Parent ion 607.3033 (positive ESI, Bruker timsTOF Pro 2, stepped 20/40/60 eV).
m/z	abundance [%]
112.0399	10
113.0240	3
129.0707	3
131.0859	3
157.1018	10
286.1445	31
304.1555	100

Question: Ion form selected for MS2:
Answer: [2M+H]+
Question: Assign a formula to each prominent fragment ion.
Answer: 304.1555 C17H22NO4+, 286.1445 C17H20NO3+, 157.1018 C12H13+, 129.0707 C10H9+, 112.0399 C5H6NO2+
Question: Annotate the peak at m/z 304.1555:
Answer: C17H22NO4+
Question: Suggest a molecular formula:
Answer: C17H21NO4
Question: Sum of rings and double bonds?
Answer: 8
Question: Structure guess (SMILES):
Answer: N(CC1(c2ccccc2)CCOCC1)C(=O)C1CC1C(=O)O
